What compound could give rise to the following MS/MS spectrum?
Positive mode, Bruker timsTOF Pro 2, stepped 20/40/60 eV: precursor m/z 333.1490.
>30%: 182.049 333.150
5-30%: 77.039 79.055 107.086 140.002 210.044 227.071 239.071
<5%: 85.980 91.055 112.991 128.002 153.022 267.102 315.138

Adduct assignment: [M+H]+. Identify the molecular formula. C17H21ClN4O. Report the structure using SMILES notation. C12CCC(C1)C1CN(C(=O)c3nc(N4CCCC4)ncc3Cl)C21.
